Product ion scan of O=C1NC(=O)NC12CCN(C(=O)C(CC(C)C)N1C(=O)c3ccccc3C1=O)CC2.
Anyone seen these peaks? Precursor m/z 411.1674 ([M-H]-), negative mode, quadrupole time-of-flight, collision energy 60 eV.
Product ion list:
MAJOR [>30%]: 146.0249 [C8H4NO2-], 159.0330, 168.0777 [C7H10N3O2-]
MODERATE [5-30%]: 111.0197 [C4H3N2O2-], 158.0480, 166.0623 [C7H8N3O2-], 215.1189 [C13H15N2O-]
MINOR [<5%]: 167.0700
Ion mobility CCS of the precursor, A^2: 206.2
